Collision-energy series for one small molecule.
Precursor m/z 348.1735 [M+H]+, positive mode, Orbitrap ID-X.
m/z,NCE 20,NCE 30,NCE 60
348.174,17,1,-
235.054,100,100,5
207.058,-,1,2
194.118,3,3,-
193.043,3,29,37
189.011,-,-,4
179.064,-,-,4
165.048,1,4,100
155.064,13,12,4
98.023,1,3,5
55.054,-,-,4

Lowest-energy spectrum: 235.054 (C11H11N2O2S+) on top. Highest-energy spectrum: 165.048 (C8H9N2S+) on top.
Q: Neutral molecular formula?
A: C18H25N3O2S
Q: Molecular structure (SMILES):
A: CCN1C(=O)C(CC(=O)NC2CCCCCC2)Sc2ncccc21
Q: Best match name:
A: N-CYCLOHEPTYL-2-{1-ETHYL-2-OXO-1H,2H,3H-PYRIDO[2,3-B][1,4]THIAZIN-3-YL}ACETAMIDE
